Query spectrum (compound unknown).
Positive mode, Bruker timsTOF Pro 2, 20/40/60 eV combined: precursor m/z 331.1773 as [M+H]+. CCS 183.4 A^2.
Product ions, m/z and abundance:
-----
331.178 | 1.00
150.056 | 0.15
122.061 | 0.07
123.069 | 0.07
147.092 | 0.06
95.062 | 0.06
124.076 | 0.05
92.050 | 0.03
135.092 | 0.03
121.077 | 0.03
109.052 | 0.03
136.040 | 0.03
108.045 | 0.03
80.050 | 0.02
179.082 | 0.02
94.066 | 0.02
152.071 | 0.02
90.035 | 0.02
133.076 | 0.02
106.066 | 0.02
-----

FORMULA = C17H22N4O3
SMILES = COc1cc(C(=O)N2CC(CO)C(c3cnn(C)c3)C2)cc(C)n1
